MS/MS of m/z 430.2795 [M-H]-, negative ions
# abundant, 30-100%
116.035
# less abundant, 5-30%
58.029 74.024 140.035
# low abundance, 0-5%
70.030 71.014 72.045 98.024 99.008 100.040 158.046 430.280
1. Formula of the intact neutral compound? C22H41NO7
2. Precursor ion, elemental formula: C22H40NO7-
3. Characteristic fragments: 74.024 = glycinate
4. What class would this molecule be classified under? Fatty acids and conjugates
5. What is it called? Fumifungin
6. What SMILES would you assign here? CCCCCCC(O)CCCCCCC=CC(O)C(OC(C)=O)C(O)C(N)C(=O)O
7. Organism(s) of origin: Aspergillus fumigatus
8. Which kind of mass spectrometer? Orbitrap ID-X
9. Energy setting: NCE 30%
